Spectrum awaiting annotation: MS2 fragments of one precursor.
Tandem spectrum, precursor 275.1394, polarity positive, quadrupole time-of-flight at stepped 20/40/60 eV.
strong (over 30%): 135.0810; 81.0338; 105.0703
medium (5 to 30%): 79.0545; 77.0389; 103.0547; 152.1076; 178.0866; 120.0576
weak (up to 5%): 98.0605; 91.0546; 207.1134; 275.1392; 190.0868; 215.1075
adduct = [M+H]+
formula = C15H18N2O3
smiles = COc1ccccc1CCNC(=O)NCc1ccco1
